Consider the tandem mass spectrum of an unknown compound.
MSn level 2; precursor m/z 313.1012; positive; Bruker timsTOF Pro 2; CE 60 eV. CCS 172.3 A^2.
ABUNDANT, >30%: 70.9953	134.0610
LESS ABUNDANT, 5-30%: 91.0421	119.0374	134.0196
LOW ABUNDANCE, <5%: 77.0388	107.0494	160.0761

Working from [M+H]+: M = 313.1012 - 1.0073 = 312.0939 Da.
The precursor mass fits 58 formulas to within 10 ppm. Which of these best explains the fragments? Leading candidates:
C10H16N8S2 0.0 ppm, 100%
C17H16N2O2S +2.2 ppm, 100%
C12H17ClN6S +4.9 ppm, 100%
C17H16N2O2S or C10H16N8S2? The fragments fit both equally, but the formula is C17H16N2O2S (+2.2 ppm, RDBE 11).
Major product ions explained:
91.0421 C6H5N+, loss of C11H12NO2S
77.0388 C6H5+, loss of C11H12N2O2S; phenyl
Cleaved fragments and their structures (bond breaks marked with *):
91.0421 *c1ccc(C)cn1
77.0388 *c1ccc(*)cc1
Record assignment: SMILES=s1cc(COc2ccc(C)cn2)nc1-c1ccc(OC)cc1; formula=C17H16N2O2S
